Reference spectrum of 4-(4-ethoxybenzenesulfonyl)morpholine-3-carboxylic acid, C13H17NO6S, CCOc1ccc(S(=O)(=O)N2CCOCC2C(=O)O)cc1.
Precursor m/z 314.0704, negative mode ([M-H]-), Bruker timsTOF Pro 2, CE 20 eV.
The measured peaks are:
MZ = 137.061, 185.028, 201.023, 226.054, 314.070
intensity = 9, 53, 19, 100, 10
ion = -, C8H9O3S-, -, C10H12NO3S-, C13H16NO6S-
CCS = 174.7
